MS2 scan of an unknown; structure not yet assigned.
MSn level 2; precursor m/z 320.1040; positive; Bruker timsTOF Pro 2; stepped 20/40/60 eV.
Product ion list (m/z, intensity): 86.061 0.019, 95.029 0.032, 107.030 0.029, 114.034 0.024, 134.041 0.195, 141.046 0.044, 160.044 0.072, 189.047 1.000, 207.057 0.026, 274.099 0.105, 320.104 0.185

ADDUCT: [M+H]+
FORMULA: C15H14FN3O4
SMILES: O=C(O)C1CN(C(=O)c2ccn(-c3ccccc3F)n2)CCO1
